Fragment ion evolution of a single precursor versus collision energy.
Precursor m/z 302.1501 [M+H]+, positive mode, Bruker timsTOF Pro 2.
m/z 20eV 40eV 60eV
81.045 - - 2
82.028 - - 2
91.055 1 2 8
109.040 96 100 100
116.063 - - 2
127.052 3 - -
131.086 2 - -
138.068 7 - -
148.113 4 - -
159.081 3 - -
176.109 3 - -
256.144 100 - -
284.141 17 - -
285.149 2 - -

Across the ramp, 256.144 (C15H18N3O+) is the base peak at the low end and 109.040 (C5H5N2O+) at the high end.
Which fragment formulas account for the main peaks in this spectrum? 284.141 C16H18N3O2+, 256.144 C15H18N3O+, 109.040 C5H5N2O+
Elemental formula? C16H19N3O3
Report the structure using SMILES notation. CCC(CNC(=O)c1cnn(C)c1)(C(=O)O)c1ccccc1
